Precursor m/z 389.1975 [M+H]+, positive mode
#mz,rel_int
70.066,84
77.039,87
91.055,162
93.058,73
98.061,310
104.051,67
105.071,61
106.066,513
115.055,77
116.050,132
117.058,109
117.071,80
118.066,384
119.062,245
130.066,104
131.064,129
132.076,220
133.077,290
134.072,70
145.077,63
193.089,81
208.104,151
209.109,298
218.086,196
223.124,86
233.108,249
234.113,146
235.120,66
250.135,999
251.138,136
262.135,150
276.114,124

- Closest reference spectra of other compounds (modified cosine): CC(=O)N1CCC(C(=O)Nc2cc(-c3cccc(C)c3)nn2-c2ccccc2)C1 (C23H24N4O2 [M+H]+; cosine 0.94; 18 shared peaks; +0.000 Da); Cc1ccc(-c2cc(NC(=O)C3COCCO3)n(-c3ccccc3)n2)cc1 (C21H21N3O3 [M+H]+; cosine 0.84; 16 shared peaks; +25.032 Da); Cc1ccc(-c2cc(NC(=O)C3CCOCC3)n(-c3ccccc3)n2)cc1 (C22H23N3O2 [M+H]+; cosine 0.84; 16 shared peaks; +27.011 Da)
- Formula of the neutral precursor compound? C23H24N4O2
- Any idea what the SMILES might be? c1ccccc1-n1nc(-c2ccc(C)cc2)cc1NC(=O)C1CCN(C(C)=O)C1
- Instrument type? Bruker timsTOF Pro 2
- Energy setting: 60 eV
- CCS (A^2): 197.5
